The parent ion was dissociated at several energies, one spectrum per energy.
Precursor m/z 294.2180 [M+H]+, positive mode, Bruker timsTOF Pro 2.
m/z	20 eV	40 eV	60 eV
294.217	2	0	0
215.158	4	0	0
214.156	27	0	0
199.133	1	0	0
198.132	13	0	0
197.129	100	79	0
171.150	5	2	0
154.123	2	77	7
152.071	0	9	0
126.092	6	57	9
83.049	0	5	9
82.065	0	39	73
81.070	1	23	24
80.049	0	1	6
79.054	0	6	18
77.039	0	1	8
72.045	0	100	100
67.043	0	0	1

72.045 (C3H6NO+) becomes the base peak at high energy, while 197.129 (C10H17N2O2+) holds that role at low energy.
1. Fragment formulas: 214.156 C10H20N3O2+, 197.129 C10H17N2O2+, 154.123 C9H16NO+, 126.092 C7H12NO+, 82.065 C5H8N+, 81.070 C6H9+, 79.054 C6H7+, 72.045 C3H6NO+
2. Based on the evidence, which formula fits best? C16H27N3O2
3. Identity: N-(cyclohex-2-en-1-yl)-4-[(dimethylcarbamoyl)methyl]piperidine-1-carboxamide
4. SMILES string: CN(C)C(=O)CC1CCN(C(=O)NC2C=CCCC2)CC1
